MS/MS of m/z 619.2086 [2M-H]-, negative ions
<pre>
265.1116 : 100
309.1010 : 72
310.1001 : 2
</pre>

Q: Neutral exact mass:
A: 310.1084
Q: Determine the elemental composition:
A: C15H19ClN2O3
Q: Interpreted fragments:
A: 309.1010 C15H18ClN2O3-; 265.1116 C14H18ClN2O-
Q: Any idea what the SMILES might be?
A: CC(=O)NC1CCCN(Cc2ccc(C(=O)O)c(Cl)c2)C1
Q: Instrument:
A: Bruker timsTOF Pro 2
Q: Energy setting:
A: 40 eV
Q: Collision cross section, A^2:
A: 237.8
